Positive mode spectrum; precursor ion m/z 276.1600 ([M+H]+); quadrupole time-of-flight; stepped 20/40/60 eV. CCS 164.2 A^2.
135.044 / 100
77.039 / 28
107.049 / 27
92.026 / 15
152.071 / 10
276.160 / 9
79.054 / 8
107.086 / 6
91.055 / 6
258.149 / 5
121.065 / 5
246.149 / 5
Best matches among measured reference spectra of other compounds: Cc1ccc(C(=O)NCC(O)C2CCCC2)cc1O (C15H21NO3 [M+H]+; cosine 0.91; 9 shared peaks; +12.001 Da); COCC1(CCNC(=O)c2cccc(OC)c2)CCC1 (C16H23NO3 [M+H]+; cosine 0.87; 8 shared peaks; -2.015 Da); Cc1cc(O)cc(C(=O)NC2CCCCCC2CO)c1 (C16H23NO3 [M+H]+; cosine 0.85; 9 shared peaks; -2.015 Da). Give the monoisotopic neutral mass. 275.1521. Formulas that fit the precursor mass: C16H21NO3 (+2.1 ppm), C14H23F2NS (+2.9 ppm), C10H22N5O2P (+5.9 ppm); 9 CHNOPSFCl formulas within 10 ppm. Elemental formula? C16H21NO3. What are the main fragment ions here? 152.071 C8H10NO2+, 135.044 C8H7O2+, 107.049 C7H7O+, 92.026 C6H4O+, 77.039 C6H5+. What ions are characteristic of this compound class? 135.044 = methylenedioxybenzyl or methoxybenzoyl, 77.039 = phenyl. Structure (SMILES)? COc1cccc(C(=O)NCC2CC23CCOCC3)c1.
